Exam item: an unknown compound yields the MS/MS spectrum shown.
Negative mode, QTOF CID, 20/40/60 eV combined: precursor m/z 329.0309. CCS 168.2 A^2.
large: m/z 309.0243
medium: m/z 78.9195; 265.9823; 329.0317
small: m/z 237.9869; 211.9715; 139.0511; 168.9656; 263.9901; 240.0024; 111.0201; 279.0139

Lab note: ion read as [M-H]-, so M = 329.0309 + 1.0073 = 330.0382 Da.
Elemental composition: C13H16BrFN2O2, +0.8 ppm, RDBE 6.
Sub-formulas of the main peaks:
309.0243 C13H14BrN2O2-, loss of hydrogen fluoride (FH)
265.9823 C11H9BrNO2-, loss of C2H6FN
237.9869 C10H9BrNO-, loss of C3H6FNO
211.9715 C8H7BrNO-, loss of C5H8FNO
168.9656 C7H6Br-, loss of C6H9FN2O2
139.0511 C6H7N2O2-, loss of C7H8BrF
78.9195 Br-, loss of C13H15FN2O2; bromide
Annotated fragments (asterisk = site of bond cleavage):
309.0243 *CCNC(=O)C(C)NC(=O)c1ccc(Br)cc1C
265.9823 *C(=O)C(C)NC(=O)c1ccc(Br)cc1C
237.9869 *C(C)NC(=O)c1ccc(Br)cc1C
211.9715 *NC(=O)c1ccc(Br)cc1C
Structure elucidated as Cc1cc(Br)ccc1C(=O)NC(C)C(=O)NCCF; its formula is C13H16BrFN2O2.
